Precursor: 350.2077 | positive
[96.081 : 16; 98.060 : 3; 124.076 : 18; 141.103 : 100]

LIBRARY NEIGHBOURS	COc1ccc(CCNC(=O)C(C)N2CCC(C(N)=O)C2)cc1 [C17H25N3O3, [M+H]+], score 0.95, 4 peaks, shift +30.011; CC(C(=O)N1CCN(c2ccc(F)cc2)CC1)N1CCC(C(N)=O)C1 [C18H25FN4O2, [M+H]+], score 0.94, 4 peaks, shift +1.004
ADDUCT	[M+H]+
CANDIDATE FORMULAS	C18H27N3O4 (+0.8 ppm), C16H29F2N3OS (+1.4 ppm), C13H28ClN7O2 (+3.2 ppm), C17H30F2NO2P (+6.3 ppm); 28 CHNOPSFCl formulas within 10 ppm
FORMULA	C18H27N3O4
FRAGMENTS	141.103 C7H13N2O+, 124.076 C7H10NO+, 98.060 C5H8NO+, 96.081 C6H10N+
GROUPS	amide, methoxy, tertiary amine, benzene ring, pyrrolidine
SMILES	COc1ccc(CCNC(=O)C(C)N2CCC(C(N)=O)C2)cc1OC
INSTRUMENT	Bruker timsTOF Pro 2
COLLISION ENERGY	40 eV
CCS	177.3
